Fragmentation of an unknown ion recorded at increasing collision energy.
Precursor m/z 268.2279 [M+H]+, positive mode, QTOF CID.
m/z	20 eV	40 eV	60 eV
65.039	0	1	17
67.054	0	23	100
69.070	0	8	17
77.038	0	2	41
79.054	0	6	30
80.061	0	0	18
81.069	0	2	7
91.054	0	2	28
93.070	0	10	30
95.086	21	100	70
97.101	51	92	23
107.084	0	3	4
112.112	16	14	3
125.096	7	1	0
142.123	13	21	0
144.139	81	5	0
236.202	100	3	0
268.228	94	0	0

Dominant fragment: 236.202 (C15H26NO+) at low energy, 67.054 (C5H7+) at high energy.
- Major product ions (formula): 236.202 C15H26NO+, 144.139 C8H18NO+, 142.123 C8H16NO+, 112.112 C7H14N+, 97.101 C7H13+, 95.086 C7H11+, 93.070 C7H9+, 91.054 C7H7+
- Which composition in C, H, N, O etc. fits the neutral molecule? C16H29NO2
- Best-matching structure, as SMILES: COCCC1(CNC(=O)C2CCCCCC2)CCC1
